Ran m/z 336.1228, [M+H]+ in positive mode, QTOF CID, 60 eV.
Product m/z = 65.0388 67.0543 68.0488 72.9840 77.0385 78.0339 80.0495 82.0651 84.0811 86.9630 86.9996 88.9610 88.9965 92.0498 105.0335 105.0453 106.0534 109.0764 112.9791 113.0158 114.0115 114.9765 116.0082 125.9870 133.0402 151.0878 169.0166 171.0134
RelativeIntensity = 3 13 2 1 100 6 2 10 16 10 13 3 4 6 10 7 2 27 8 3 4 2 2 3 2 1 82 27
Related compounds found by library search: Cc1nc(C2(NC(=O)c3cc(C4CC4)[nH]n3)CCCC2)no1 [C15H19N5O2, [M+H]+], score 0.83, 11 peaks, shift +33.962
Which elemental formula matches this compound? C15H18ClN5O2
Major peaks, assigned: 169.0166 C7H6ClN2O+, 109.0764 C6H9N2+, 84.0811 C5H10N+
Compound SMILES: c1(C)nc(C2(NC(=O)c3[nH]nc(C4CC4)c3Cl)CCCC2)no1
Compound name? 4-chloro-3-cyclopropyl-N-[1-(5-methyl-1,2,4-oxadiazol-3-yl)cyclopentyl]-1H-pyrazole-5-carboxamide
